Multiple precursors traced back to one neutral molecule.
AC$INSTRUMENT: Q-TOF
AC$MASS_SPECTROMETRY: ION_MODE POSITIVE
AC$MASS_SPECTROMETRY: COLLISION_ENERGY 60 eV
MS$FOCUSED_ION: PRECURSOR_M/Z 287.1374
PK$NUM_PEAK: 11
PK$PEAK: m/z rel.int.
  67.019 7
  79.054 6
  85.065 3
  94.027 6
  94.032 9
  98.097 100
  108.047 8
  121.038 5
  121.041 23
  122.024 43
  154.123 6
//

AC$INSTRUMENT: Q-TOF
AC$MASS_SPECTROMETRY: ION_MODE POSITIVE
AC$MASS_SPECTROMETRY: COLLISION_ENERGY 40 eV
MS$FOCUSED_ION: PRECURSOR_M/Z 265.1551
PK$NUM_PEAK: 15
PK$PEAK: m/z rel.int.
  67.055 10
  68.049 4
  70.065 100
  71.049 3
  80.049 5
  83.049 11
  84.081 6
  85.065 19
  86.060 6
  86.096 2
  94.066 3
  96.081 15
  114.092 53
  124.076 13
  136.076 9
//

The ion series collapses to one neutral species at 264.1482 from 287.1374 as [M+Na]+; 264.1478 from 265.1551 as [M+H]+.
Give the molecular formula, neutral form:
C14H20N2O3
Determine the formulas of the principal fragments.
from the [M+Na]+ precursor, 121.038 C4H6N2NaO+; 98.097 C6H12N+; 94.027 C3H5NNaO+; 79.054 C6H7+; 67.019 C4H3O+
Annotation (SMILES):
COc1cccc(NC(=O)CNCC2CCCO2)c1
